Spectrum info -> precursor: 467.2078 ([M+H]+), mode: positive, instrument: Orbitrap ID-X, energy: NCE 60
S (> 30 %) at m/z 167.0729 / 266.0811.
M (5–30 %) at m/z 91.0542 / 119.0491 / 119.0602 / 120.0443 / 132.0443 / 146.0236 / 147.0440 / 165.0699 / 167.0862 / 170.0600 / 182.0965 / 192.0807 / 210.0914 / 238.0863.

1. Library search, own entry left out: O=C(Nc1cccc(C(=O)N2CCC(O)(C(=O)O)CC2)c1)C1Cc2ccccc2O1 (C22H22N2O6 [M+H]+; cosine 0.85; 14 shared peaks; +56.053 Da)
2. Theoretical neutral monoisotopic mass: 466.2005
3. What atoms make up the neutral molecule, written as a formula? C28H26N4O3
4. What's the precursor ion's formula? C28H27N4O3+
5. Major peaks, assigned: 266.0811 C16H12NO3+, 210.0914 C14H12NO+, 192.0807 C14H10N+, 167.0729 C12H9N+, 132.0443 C8H6NO+
6. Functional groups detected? amide; benzene ring; pyridine; piperidine
7. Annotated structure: O=C(Nc1cccc(C(=O)N2CCC(c3c[nH]c4ncccc34)CC2)c1)C1Cc2ccccc2O1
